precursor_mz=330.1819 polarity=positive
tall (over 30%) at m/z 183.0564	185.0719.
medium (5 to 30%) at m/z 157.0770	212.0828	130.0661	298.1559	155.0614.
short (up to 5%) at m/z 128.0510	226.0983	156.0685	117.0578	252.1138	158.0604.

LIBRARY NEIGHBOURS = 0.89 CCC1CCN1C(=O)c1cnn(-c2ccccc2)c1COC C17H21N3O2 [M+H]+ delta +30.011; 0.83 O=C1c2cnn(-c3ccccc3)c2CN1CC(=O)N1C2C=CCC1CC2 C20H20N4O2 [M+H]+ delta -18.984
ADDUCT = [M+H]+
CANDIDATE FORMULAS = C15H24FN3O4 (-1.4 ppm), C18H23N3O3 (+2.1 ppm), C17H28ClNO3 (-3.5 ppm); 35 CHNOPSFCl formulas within 10 ppm
FORMULA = C18H23N3O3
SMILES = CCOC1(C)CN(C(=O)c2cnn(-c3ccccc3)c2COC)C1
NAME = 4-(3-ethoxy-3-methylazetidine-1-carbonyl)-5-(methoxymethyl)-1-phenyl-1H-pyrazole
INSTRUMENT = Bruker timsTOF Pro 2
COLLISION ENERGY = 40 eV
CCS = 181.8
